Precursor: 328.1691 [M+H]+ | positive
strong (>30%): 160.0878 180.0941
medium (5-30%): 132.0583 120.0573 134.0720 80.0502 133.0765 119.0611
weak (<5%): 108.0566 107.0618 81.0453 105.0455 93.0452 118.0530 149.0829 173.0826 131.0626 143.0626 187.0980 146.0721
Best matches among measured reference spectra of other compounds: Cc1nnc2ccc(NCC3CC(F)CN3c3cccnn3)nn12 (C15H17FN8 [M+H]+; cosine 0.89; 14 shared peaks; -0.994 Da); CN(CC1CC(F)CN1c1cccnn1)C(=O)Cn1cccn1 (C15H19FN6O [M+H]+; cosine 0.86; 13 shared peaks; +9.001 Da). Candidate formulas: C16H18FN7 (+3.2 ppm), C9H26N7O2PS (+3.6 ppm), C14H30ClNO3S (-5.1 ppm); 35 CHNOPSFCl formulas within 10 ppm. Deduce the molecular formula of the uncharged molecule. C16H18FN7. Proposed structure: FC1CC(CNc2nnc(C)c(C)c2C#N)N(c2cccnn2)C1. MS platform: Bruker timsTOF Pro 2. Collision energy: 60 eV. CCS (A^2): 175.9.
